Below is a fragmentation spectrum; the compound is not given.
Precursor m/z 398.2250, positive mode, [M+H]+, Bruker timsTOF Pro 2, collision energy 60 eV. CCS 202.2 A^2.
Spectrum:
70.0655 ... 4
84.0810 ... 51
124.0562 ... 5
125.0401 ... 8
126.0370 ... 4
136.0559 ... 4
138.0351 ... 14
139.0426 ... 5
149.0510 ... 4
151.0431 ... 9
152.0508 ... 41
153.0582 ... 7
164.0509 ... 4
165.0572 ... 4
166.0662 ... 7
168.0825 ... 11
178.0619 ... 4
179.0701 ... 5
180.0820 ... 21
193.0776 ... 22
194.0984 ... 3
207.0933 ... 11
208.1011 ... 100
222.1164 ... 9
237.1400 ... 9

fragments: 208.1011 C11H13FN2O+; 152.0508 C8H7FNO+; 84.0810 C5H10N+
formula: C23H28FN3O2
smiles: COc1cc(F)ccc1N1CCN(C(C)C(=O)N2CCc3ccccc3C2)CC1
